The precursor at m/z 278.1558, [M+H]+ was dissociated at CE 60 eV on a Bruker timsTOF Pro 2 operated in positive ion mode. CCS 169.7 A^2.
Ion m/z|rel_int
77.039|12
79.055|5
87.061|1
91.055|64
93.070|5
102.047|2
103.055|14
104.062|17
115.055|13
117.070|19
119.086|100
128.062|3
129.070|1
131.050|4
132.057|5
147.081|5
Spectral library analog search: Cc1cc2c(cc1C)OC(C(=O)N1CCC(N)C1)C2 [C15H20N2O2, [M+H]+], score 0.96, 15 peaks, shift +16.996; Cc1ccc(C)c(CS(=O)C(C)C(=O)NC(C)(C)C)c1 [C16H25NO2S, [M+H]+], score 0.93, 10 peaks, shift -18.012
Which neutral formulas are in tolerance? C16H20FNO2 (+2.6 ppm), C16H23NOS (-5.5 ppm), C9H17F2N7O (+8.2 ppm); 12 CHNOPSFCl formulas within 10 ppm
Based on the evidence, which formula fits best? C16H20FNO2
Which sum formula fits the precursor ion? C16H21FNO2+
Determine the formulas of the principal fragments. 119.086 C9H11+; 117.070 C9H9+; 91.055 C7H7+
Annotated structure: Cc1cc2c(cc1C)C(C(=O)NC1CC(C)(F)C1)CO2
